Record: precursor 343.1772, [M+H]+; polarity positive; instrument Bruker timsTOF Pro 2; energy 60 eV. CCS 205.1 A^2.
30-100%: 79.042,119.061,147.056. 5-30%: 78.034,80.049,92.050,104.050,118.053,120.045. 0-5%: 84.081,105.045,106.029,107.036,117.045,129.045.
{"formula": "C18H22N4O3", "fragments": "147.056 C8H7N2O+; 119.061 C7H7N2+; 79.042 C5H5N+", "groups": "amide, pyridine, piperidine", "smiles": "CC(C)C(=O)N1CCC(NC(=O)c2cc(-c3ccncc3)on2)CC1", "name": "N-[1-(2-methylpropanoyl)piperidin-4-yl]-5-(pyridin-4-yl)-1,2-oxazole-3-carboxamide"}
